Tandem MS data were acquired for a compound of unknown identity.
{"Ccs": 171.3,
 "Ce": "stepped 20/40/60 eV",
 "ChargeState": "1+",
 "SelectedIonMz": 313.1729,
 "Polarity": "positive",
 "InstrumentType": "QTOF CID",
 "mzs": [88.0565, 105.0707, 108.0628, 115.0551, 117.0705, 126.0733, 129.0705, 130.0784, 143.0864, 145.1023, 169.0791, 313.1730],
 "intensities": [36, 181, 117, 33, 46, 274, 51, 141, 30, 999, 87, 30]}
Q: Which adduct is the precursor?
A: [M+H]+
Q: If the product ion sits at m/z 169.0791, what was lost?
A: C11H12
Q: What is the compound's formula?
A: C16H22F2N2O2
Q: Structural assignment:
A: Cc1ccc2c(c1)C(NC(=O)N(CCO)CC(F)F)CCC2
